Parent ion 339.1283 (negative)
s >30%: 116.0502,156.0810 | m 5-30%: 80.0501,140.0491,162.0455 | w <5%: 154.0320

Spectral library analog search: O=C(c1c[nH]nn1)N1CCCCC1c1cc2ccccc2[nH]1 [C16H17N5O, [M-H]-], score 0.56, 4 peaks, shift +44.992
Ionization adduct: [M-H]-
Proposed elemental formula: C18H20N4OS
Q: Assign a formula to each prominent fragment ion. 154.0320 C7H8NOS-
Deduced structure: c1(-n2cc(C(C)(C)NC(=O)C(C)c3cccs3)nn2)ccccc1
MS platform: Bruker timsTOF Pro 2
Collision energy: 40 eV
Collision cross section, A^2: 184.0
